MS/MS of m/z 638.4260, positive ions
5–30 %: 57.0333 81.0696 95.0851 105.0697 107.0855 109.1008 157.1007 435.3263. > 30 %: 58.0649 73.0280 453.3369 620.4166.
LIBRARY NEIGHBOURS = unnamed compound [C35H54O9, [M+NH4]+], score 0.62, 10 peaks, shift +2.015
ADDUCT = [M+NH4]+
CANDIDATE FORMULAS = C35H56O9 (-0.4 ppm), C28H52F3N8O2P (+3.0 ppm), C34H54ClF5N2 (+4.2 ppm); 134 CHNOPSFCl formulas within 5 ppm
FORMULA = C35H56O9
FRAGMENTS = 453.3369 C30H45O3+, 435.3263 C30H43O2+, 95.0851 C7H11+, 73.0280 C3H5O2+, 57.0333 C3H5O+
CLASS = Lipids and lipid-like molecules > Steroids and steroid derivatives > Steroidal glycosides
SMILES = C1(O)COC(OC2CCC34CC35CCC3(C)C6C(C)CC7OC6(OC7C(C)(C)O)C(O)C3(C)C5CCC4C2(C)C)C(O)C1O
NAME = Cimigenol 3-O-beta-D-xylopyranoside
MAIN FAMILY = Ranunculaceae
INSTRUMENT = Orbitrap ID-X
COLLISION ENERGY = stepped or merged NCE 15/20/60
